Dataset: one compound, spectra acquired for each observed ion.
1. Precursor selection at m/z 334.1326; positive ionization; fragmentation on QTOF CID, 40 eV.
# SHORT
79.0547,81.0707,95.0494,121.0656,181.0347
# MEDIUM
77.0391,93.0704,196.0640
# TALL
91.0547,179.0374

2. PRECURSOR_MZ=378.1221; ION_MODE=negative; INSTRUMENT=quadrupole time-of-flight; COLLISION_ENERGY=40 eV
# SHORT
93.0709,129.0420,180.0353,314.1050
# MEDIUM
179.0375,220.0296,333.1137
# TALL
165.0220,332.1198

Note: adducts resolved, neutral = 333.1253 from 334.1326 as [M+H]+, 333.1239 from 378.1221 as [M+HCOO]-.
{"formula": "C17H20ClN3O2", "fragments": "from the [M+HCOO]- precursor, 332.1198 C17H19ClN3O2-; 220.0296 C10H7ClN3O-; 179.0375 C9H8ClN2-; 165.0220 C8H6ClN2-; 93.0709 C7H9-", "smiles": "Cn1c(CNC(=O)C2CC23CCOCC3)nc2cc(Cl)ccc21"}
